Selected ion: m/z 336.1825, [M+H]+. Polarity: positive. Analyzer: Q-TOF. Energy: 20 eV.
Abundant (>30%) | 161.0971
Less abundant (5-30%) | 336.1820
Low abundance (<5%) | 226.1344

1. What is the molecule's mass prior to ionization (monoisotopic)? 335.1746
2. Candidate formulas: C13H26ClF4N3 (+0.3 ppm), C19H21N5O (+1.8 ppm), C11H25F4N5S (-4.3 ppm), C16H27F2NO2S (+6.5 ppm); 28 CHNOPSFCl formulas within 10 ppm
3. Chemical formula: C19H21N5O
4. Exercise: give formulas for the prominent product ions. 226.1344 C14H16N3+, 161.0971 C11H13O+
5. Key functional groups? amide; benzene ring; pyrazole
6. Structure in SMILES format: n1nc(C)ccc1-n1nccc1NC(=O)c1cccc(C(C)(C)C)c1
